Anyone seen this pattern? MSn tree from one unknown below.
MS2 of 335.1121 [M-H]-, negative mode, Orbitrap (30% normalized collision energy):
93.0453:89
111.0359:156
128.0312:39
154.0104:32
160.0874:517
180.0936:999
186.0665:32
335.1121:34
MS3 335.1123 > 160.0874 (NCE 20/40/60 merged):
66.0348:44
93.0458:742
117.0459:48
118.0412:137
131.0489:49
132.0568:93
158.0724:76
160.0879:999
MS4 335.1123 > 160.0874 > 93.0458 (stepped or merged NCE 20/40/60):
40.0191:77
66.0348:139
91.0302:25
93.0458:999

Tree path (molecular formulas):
C16H14F3N4O- -(C7H4F3NO)-> C9H10N3- -(C4H5N)-> C5H5N2-
Formula: C16H15F3N4O
Smiles: O=C(Nc1cc(F)cc(F)c1)N1CCN(c2ncccc2F)CC1
